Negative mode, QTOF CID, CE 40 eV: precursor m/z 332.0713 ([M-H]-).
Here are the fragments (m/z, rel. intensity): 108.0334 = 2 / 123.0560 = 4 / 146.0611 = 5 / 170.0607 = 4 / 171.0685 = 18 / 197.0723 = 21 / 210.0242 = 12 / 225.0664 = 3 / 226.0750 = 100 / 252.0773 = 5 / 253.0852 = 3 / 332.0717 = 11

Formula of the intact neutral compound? C15H15N3O4S
Enter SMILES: COc1cncc(NS(=O)(=O)c2ccc3c(c2)CCC(=O)N3)c1
